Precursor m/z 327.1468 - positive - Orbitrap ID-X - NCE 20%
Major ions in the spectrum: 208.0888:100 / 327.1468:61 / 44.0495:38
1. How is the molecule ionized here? [M+H]+
2. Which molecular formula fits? C16H23ClN2O3
3. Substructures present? methoxy, secondary amine, carbamate, benzene ring, piperidine, aryl chloride
4. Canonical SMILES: COC(=O)NCCOC(c1cccc(Cl)c1)C1CCCNC1
